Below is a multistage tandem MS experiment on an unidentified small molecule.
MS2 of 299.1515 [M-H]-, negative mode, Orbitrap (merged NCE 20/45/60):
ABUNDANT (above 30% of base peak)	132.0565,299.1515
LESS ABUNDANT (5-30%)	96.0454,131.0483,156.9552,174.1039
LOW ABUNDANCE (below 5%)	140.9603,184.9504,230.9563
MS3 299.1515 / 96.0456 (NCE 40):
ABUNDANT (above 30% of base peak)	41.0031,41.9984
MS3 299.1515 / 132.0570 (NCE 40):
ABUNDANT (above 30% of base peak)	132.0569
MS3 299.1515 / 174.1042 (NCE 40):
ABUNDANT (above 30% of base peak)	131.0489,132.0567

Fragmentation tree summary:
C16H19N4O2-, minus C11H13N3O gives C5H6NO-
C16H19N4O2-, minus C9H13NO2 gives C7H6N3-
C16H19N4O2-, minus C6H7NO2 gives C10H12N3-
1. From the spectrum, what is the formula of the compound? C16H20N4O2
2. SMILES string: CCCn1c(NC(=O)C2CCCC(=O)N2)nc2ccccc21
